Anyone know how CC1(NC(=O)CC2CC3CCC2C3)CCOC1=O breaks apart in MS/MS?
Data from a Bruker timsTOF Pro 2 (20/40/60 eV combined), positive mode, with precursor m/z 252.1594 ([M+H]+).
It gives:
TALL (30-100%) at m/z 137.0964 [C9H13O+] 116.0709 [C5H10NO2+] 109.1014 [C8H13+] 67.0542 [C5H7+].
MEDIUM (5-30%) at m/z 252.1600 [C14H22NO3+] 99.0440 [C5H7O2+] 95.0855 [C7H11+] 88.0757 [C4H10NO+] 81.0700 [C6H9+] 70.0652 [C4H8N+].
SHORT (0-5%) at m/z 234.1499 [C14H20NO2+] 224.1655 [C13H22NO2+].
